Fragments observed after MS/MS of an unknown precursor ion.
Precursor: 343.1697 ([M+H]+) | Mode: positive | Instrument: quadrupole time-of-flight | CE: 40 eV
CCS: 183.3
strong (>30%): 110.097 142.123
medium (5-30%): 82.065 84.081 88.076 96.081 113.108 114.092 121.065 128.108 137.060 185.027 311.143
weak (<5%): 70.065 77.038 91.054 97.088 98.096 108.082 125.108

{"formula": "C16H26N2O4S", "smiles": "COCCN1CCCC(NS(=O)(=O)c2ccc(OC)cc2C)C1", "name": "4-methoxy-N-[1-(2-methoxyethyl)piperidin-3-yl]-2-methylbenzene-1-sulfonamide"}
